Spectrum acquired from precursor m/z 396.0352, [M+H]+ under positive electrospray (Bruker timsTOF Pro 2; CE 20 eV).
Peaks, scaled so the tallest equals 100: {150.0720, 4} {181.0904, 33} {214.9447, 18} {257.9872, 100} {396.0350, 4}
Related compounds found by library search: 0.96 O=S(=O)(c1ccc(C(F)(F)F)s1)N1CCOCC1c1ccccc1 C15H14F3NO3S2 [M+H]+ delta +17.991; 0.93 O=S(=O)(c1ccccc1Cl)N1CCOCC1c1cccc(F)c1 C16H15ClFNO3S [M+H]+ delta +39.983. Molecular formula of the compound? C15H13F4NO3S2. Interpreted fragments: 214.9447 C5H2F3O2S2+. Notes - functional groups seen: sulfonamide, benzene ring, morpholine, thiophene, trifluoromethyl, aryl fluoride. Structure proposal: O=S(=O)(c1ccc(C(F)(F)F)s1)N1CCOCC1c1cccc(F)c1. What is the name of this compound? 3-(3-fluorophenyl)-4-{[5-(trifluoromethyl)thiophen-2-yl]sulfonyl}morpholine.
